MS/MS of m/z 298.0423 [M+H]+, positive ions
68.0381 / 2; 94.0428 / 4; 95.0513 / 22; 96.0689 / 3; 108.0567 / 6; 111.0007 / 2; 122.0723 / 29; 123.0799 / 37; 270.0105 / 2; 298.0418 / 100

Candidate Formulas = C10H3N9O3 (-2.9 ppm), C12H12ClN3O2S (+3.9 ppm), C7H6F3N5O5 (+9.8 ppm); 61 CHNOPSFCl formulas within 10 ppm
Formula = C12H12ClN3O2S
Smiles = O=S(=O)(c1cccc(Cl)c1)N1CCCn2nccc21
Name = 4-(3-chlorobenzenesulfonyl)-4H,5H,6H,7H-pyrazolo[1,5-a]pyrimidine
Instrument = Bruker timsTOF Pro 2
Collision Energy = 20/40/60 eV combined
